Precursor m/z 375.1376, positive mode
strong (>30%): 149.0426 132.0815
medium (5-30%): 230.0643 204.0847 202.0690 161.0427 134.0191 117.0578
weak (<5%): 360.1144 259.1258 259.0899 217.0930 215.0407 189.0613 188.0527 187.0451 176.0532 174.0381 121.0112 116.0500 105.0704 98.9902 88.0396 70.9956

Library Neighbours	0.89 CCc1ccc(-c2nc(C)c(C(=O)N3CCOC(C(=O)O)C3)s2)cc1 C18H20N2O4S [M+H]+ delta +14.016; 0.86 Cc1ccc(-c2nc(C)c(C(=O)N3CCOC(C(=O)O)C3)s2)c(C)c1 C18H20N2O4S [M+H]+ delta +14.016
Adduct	[M+H]+
Formula	C19H22N2O4S
Fragments	230.0643 C13H12NOS+; 204.0847 C12H14NS+; 202.0690 C12H12NS+
Smiles	C1COC(CC(=O)O)CN1C(=O)c1sc(-c2ccc(CC)cc2)nc1C
Instrument	Bruker timsTOF Pro 2
Collision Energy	60 eV
Ccs	192.1
